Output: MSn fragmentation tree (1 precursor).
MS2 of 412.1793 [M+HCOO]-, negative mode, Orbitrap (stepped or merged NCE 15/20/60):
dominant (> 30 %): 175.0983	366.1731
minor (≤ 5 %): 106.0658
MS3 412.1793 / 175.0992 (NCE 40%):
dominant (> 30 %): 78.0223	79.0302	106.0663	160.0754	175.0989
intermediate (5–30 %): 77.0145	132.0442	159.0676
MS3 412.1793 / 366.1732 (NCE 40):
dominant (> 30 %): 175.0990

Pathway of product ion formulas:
C21H23FN5O3-, minus C12H12FNO3 gives C9H11N4-
C21H23FN5O3-, minus CH2O2 gives C20H21FN5O-
Question: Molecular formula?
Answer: C20H22FN5O
Question: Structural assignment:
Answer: CC(C)c1nnc2ccc(NC(=O)NC3CC(c4cccc(F)c4)C3)cn12
Question: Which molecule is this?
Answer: 1-[3-(propan-2-yl)-[1,2,4]triazolo[4,3-a]pyridin-6-yl]-3-[(1r,3r)-3-(3-fluorophenyl)cyclobutyl]urea
